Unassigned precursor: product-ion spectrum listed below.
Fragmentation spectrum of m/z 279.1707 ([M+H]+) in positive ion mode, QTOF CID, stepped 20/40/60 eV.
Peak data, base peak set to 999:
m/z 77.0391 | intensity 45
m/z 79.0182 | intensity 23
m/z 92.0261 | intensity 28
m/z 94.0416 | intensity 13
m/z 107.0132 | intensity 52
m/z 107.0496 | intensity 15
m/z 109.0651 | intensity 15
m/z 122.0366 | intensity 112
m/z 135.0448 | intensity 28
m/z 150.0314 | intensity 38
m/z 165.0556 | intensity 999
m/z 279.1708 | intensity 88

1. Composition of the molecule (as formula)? C15H22N2O3
2. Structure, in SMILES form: COc1ccc(C(=O)NC2CCNCC2C)c(OC)c1
